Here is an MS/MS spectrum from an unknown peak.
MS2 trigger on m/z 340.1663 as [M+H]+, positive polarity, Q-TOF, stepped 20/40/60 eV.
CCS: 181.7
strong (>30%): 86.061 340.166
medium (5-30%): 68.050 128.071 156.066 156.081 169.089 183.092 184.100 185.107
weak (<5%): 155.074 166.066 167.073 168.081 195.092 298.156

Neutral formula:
C19H21N3O3
SMILES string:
CC(=O)N1CC(O)CC1C(=O)NCc1ccnc(-c2ccccc2)c1
